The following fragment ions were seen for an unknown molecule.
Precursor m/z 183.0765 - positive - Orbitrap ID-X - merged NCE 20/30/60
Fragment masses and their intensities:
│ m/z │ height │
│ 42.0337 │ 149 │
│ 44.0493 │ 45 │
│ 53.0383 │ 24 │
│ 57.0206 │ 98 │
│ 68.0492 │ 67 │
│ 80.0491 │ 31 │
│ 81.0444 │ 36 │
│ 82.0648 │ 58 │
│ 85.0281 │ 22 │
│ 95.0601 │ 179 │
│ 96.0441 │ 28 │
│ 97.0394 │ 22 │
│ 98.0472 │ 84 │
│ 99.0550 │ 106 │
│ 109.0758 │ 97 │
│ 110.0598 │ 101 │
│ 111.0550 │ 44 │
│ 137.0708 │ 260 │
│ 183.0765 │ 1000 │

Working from [M+H]+: M = 183.0765 - 1.0073 = 182.0692 Da.
Mass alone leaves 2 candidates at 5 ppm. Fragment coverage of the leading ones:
C8H10N2O3 +0.4 ppm, 100%
C6H12F2N2S +1.6 ppm, 24%
Flag: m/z 137.0708 has no C6H12F2N2S-derived formula; C8H10N2O3 gives C7H9N2O+.
C8H10N2O3 accounts for the largest share of fragment intensity and is selected (+0.4 ppm, RDBE 5).
Annotated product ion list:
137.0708 C7H9N2O+, loss of formic acid (or H2O + CO) (CH2O2)
111.0550 C5H7N2O+, loss of C3H4O2
109.0758 C6H9N2+, loss of C2H2O3
99.0550 C4H7N2O+, loss of C4H4O2
98.0472 C4H6N2O+, loss of C4H5O2
95.0601 C5H7N2+, loss of C3H4O3
81.0444 C4H5N2+, loss of C4H6O3
Structure: Cn1cc(OC2(C(=O)O)CC2)cn1 (C8H10N2O3).
